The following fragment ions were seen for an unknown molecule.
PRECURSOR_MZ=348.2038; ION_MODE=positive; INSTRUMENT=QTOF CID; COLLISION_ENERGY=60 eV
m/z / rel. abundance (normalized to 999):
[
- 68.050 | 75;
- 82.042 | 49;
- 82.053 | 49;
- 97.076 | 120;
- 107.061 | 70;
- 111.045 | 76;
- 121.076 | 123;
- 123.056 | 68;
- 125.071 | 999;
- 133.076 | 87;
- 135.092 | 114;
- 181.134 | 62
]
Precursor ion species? [M+H]+. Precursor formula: C17H26N5O3+. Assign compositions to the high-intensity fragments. 125.071 C6H9N2O+, 121.076 C7H9N2+, 97.076 C5H9N2+. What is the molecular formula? C17H25N5O3. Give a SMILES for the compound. CCn1ccnc1C1OCCCC1C(=O)NCc1cn(C)nc1OC.
